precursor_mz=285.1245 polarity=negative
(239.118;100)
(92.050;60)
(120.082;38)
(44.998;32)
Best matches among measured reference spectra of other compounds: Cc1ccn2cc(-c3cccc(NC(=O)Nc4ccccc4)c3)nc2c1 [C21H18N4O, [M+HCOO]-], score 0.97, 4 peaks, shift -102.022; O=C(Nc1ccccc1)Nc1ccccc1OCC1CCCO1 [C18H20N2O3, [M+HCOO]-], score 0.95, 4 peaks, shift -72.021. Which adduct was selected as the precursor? [M+HCOO]-. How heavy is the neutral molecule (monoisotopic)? 240.1263. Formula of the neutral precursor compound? C15H16N2O. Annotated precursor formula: C16H17N2O3-. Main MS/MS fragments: 239.118 C15H15N2O-, 120.082 C8H10N-, 92.050 C6H6N-. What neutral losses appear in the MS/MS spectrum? CH2O2 (formic acid from the adduct) to 239.118. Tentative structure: CCc1ccc(NC(=O)Nc2ccccc2)cc1. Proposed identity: INH14. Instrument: Orbitrap ID-X. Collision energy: NCE 15.
